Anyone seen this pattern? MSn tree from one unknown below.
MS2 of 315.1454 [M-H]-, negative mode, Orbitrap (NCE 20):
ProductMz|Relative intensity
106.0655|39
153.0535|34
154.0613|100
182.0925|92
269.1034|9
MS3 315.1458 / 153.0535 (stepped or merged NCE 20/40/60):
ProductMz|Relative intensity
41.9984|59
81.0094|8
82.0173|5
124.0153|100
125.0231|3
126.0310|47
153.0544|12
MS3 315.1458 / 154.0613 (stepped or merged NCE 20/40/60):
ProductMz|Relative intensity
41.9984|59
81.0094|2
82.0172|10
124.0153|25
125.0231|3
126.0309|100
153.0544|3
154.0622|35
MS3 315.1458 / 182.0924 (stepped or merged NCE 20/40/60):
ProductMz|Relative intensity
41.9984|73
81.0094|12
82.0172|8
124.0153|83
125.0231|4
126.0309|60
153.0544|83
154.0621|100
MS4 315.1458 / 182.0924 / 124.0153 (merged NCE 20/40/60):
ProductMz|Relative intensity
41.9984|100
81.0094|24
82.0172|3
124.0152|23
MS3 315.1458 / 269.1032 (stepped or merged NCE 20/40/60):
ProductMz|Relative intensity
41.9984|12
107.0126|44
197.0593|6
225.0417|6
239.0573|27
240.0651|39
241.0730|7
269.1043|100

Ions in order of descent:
C16H19N4O3-, minus C10H12NO gives C6H7N3O2-
C16H19N4O3-, minus C10H11NO gives C6H8N3O2-
C16H19N4O3-, minus C8H7NO gives C8H12N3O2-, minus C4H10 gives C4H2N3O2-
C16H19N4O3-, minus C2H6O gives C14H13N4O2-
- Suggest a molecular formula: C16H20N4O3
- Structure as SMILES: C(=O)(Nc1ccccc1C)Nc1cnc(OCC)nc1OCC
